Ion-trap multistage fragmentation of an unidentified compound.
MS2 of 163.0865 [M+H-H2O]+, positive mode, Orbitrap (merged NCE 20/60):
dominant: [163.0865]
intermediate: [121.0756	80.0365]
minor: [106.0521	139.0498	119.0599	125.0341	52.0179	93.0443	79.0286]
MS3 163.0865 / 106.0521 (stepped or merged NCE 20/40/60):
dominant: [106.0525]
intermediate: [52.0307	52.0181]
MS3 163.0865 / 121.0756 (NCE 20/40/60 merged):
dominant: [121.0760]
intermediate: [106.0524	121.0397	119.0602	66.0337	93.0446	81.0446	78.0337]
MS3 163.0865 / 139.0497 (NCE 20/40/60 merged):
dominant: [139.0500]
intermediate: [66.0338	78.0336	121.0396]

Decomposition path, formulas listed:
C9H11N2O+, minus C3H5O gives C6H6N2+
C9H11N2O+, minus C2H2O gives C7H9N2+
- Suggest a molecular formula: C9H12N2O2
- Candidate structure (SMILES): CC1CCCc2ncc(C(=O)O)n21
